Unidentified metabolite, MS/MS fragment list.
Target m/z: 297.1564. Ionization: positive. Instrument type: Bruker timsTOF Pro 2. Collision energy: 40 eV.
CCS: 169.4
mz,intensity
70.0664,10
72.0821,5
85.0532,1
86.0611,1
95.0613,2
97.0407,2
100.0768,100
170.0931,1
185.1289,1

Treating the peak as [M+H]+ leaves a neutral of 297.1564 - 1.0073 = 296.1491 Da.
Formula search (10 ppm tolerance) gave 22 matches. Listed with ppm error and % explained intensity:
C10H21FN4O5 -1.6 ppm, 100%
C13H20N4O4 +2.3 ppm, 100%
C11H25N2O5P -3.3 ppm, 100%
C11H17FN8O -6.1 ppm, 100%
C8H18F2N8O2 -10.0 ppm, 100%
Coverage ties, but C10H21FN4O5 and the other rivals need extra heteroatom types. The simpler C13H20N4O4 is right (+2.3 ppm; RDBE 6).
Fragment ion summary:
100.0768 C5H10NO+, loss of C8H11N3O3; methylene-morpholinium
72.0821 C4H10N+, loss of C9H11N3O4
70.0664 C4H8N+, loss of C9H13N3O4
Suggested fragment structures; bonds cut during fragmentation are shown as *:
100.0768 *C1CN(C)CCO1
72.0821 *CCN(C)C*
70.0664 *CCN(C)C*
Verdict: Cc1noc(COC2CN(C(=O)C3CN(C)CCO3)C2)n1 (formula C13H20N4O4).
